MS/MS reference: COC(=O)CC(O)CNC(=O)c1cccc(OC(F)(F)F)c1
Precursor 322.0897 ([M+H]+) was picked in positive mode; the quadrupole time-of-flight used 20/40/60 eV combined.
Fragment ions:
> 30 % | 189.0169
5–30 % | 95.0295, 161.0221, 304.0794
≤ 5 % | 75.0228, 322.0906
CCS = 169.5
